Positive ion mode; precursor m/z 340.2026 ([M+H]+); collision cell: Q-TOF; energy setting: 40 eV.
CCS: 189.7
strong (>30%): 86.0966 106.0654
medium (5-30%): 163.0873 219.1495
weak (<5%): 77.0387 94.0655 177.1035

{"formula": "C20H25N3O2", "smiles": "CC(C)CN(CC(=O)Nc1ccccc1)CC(=O)Nc1ccccc1"}
